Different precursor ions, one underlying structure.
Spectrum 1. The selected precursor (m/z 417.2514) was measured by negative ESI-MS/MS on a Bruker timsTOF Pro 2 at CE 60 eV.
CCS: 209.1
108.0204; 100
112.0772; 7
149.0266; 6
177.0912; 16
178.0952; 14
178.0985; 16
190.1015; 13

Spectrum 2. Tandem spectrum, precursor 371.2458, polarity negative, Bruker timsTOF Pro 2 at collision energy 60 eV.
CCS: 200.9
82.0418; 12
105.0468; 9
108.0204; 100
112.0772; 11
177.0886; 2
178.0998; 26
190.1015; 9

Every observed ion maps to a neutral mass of 372.2532 from 417.2514 as [M+HCOO]-, 372.2531 from 371.2458 as [M-H]-.
1. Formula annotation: C21H32N4O2
2. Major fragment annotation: from the [M-H]- precursor, 178.0998 C9H12N3O-; 112.0772 C6H10NO-; 108.0204 C4H2N3O-; 105.0468 C6H5N2-; 82.0418 C3H4N3-
3. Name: 2-cyclobutyl-N-(1-{[1-(2-cyclobutylacetyl)piperidin-2-yl]methyl}-1H-pyrazol-4-yl)acetamide
4. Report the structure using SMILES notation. O=C(CC1CCC1)Nc1cnn(CC2CCCCN2C(=O)CC2CCC2)c1
